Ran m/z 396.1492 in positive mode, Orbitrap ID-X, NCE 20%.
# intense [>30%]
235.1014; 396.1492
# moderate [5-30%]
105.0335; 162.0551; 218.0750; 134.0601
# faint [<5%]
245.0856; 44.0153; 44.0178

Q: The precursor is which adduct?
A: [M+H]+
Q: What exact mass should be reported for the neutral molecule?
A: 395.1416
Q: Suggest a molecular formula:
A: C20H21N5O2S
Q: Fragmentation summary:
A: 235.1014 C11H15N4S+, 162.0551 C9H8NO2+, 105.0335 C7H5O+
Q: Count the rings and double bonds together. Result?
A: 13
Q: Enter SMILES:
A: O=C(CNC(=O)c1ccccc1)NC1CCN(c2nc3cccnc3s2)CC1
